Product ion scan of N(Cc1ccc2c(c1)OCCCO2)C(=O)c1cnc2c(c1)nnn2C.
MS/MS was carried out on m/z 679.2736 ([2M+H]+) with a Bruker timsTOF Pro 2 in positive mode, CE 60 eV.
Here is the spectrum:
major [above 30% of base peak] at m/z 163.0757.
moderate [5-30%] at m/z 312.1343, 94.0722, 133.0408, 207.0298, 148.0659.
